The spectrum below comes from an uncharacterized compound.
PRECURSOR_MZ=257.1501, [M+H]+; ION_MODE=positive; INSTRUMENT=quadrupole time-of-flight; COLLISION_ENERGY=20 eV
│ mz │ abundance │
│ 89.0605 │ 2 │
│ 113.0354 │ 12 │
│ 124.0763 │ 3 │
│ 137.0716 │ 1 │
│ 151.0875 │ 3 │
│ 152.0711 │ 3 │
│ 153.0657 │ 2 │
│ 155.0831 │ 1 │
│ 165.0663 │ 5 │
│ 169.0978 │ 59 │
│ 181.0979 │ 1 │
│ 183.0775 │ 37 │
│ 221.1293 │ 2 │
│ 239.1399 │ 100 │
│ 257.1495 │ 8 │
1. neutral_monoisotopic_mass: 256.1423
2. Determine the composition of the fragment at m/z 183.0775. C8H11N2O3+
3. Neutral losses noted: H2O (water) to 239.1399, C4H8O2 (C4H8O2) to 169.0978
4. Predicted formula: C12H20N2O4
5. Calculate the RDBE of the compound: 4
6. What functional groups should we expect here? amide; alcohol
7. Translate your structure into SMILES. CCC(C)c1cc(C(=O)NC(C)(CO)CO)on1
